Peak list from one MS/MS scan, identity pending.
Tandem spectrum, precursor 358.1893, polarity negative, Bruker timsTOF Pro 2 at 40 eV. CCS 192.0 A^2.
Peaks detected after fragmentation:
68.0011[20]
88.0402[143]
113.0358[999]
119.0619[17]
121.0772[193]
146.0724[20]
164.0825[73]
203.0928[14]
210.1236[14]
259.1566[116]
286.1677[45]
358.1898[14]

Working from [M-H]-: M = 358.1893 + 1.0073 = 359.1966 Da.
39 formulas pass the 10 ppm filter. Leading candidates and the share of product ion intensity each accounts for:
C16H30N3O4P -2.3 ppm, 100%
C18H25N5O3 +2.3 ppm, 100%
C12H26N9O2P +5.2 ppm, 100%
Coverage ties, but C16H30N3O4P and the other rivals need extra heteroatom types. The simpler C18H25N5O3 is right (+2.3 ppm; RDBE 9).
Fragment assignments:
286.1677 C15H20N5O-, loss of C3H4O2
164.0825 C8H10N3O-, loss of C10H14N2O2
121.0772 C7H9N2-, loss of C11H15N3O3
113.0358 C4H5N2O2-, loss of C14H19N3O
Substructure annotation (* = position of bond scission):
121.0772 *c1[nH]nc2c1CCCC2
113.0358 *c1noc(COC)n1
The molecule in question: 3-{2-[5-(methoxymethyl)-1,2,4-oxadiazol-3-yl]azepane-1-carbonyl}-4,5,6,7-tetrahydro-2H-indazole (C18H25N5O3), SMILES COCc1nc(C2CCCCCN2C(=O)c2[nH]nc3c2CCCC3)no1.
